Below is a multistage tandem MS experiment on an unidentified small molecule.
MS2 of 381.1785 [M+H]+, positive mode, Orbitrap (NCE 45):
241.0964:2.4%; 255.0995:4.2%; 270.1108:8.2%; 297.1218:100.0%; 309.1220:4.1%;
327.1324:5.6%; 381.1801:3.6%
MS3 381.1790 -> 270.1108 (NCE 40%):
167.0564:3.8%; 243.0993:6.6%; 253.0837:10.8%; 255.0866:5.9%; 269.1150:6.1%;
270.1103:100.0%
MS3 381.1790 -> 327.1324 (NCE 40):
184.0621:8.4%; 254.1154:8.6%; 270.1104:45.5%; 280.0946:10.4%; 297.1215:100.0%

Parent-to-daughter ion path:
C18H21N8O2+ -(C4H6)-> C14H15N8O2+
1. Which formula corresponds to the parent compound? C18H20N8O2
2. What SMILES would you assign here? n12cc(Nc3ncc4c(n3)n(C3CCOCC3)c(=O)n4C)c(C)cc1ncn2
